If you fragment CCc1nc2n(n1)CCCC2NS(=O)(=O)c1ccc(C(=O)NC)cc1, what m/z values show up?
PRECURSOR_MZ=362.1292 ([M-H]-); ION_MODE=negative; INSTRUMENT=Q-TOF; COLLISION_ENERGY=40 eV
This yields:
81.034: I = 188
92.050: I = 261 <C6H6N->
96.057: I = 999 <C4H6N3->
134.062: I = 233 <C8H8NO->
149.073: I = 84
150.057: I = 219
198.023: I = 187 <C8H8NO3S->
213.035: I = 413
229.077: I = 23
362.125: I = 251
